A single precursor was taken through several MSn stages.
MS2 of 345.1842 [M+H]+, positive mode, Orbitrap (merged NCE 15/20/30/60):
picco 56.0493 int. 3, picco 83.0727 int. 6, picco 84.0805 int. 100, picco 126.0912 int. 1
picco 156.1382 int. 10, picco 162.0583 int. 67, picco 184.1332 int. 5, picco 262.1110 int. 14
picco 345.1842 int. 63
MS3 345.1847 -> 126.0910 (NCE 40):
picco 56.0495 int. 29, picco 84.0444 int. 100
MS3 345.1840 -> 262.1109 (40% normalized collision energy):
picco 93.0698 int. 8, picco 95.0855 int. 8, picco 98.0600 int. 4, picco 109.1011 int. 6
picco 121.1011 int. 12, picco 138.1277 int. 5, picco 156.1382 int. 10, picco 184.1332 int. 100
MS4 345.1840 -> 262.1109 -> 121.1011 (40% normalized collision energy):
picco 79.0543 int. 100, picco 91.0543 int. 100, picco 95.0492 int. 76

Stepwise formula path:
C16H29N2O4S+ -(C9H17NO3S)-> C7H12NO+
Question: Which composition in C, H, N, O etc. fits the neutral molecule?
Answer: C16H28N2O4S
Question: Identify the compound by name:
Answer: 1-methanesulfonyl-2-[3-(oxan-4-yl)pyrrolidine-1-carbonyl]piperidine
Question: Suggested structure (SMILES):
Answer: CS(=O)(=O)N1CCCCC1C(=O)N1CCC(C2CCOCC2)C1
